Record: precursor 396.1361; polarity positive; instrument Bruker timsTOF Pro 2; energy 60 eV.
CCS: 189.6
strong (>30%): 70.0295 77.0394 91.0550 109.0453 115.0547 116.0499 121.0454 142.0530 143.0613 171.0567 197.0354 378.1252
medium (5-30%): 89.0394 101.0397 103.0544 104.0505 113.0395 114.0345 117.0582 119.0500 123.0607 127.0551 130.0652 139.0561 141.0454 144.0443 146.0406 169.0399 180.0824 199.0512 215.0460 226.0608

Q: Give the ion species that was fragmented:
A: [M+H]+
Q: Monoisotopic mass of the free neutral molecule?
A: 395.1281
Q: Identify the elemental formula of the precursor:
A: C21H19FN3O4+
Q: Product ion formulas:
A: 378.1252 C21H17FN3O3+; 121.0454 C8H6F+; 116.0499 C8H6N+
Q: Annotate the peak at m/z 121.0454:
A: C8H6F+
Q: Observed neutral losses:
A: H2O (water) to 378.1252
Q: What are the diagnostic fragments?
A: 109.0453 = fluorobenzyl
Q: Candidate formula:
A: C21H18FN3O4
Q: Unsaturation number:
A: 14
Q: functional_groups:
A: carboxylic acid, amide, benzene ring, morpholine, pyrazole, aryl fluoride
Q: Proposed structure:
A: O=C(O)c1cc(C(=O)N2CCOC(c3ccccc3F)C2)n(-c2ccccc2)n1
